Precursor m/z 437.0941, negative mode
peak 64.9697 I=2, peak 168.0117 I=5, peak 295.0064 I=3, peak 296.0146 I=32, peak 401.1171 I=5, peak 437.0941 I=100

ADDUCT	[M-H]-
FORMULA	C20H23ClN2O5S
NEUTRAL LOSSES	ClH (hydrogen chloride) to 401.1171
GROUPS	amide; sulfonamide; benzene ring; aryl chloride
SMILES	O=C(COc1ccc(S(=O)(=O)NCc2ccccc2)cc1Cl)NCC1CCCO1
INSTRUMENT	Orbitrap ID-X
COLLISION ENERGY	NCE 20%
